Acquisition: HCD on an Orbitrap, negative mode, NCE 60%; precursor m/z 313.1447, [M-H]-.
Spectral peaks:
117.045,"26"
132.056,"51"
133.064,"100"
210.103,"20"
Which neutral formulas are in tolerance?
C19H22O4 (+0.5 ppm), C10H16F2N10 (-2.5 ppm), C16H23FO5 (-3.1 ppm), C20H18N4 (-3.7 ppm); 18 CHNOPSFCl formulas within 5 ppm
Formula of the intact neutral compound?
C20H18N4
Formula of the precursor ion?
C20H17N4-
Can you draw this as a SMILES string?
Cc1cc(C)n2c(Nc3ccccc3)c(-c3ccccc3)nc2n1
